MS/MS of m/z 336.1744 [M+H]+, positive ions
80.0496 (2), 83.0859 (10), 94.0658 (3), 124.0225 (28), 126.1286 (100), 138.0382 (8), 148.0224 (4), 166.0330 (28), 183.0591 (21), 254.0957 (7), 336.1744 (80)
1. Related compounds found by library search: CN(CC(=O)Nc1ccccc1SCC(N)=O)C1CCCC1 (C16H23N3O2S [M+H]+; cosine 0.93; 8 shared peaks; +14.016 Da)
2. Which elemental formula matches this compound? C17H25N3O2S
3. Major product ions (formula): 166.0330 C8H8NOS+; 126.1286 C8H16N+; 124.0225 C6H6NS+
4. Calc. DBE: 7
5. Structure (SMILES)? CN(CC(=O)Nc1ccccc1SCC(N)=O)C1CCCCC1
6. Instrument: Bruker timsTOF Pro 2
7. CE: 20/40/60 eV combined
8. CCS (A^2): 183.1
